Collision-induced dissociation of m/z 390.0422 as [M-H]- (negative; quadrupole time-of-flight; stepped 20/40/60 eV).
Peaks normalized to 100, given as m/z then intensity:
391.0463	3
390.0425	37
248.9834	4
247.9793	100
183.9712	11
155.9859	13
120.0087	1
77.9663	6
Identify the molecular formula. C15H18ClNO7S. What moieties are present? carboxylic acid, sulfonamide, benzene ring, aryl chloride. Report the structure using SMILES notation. O=C(O)C1(CNS(=O)(=O)c2cc3c(cc2Cl)OCCO3)CCOCC1.
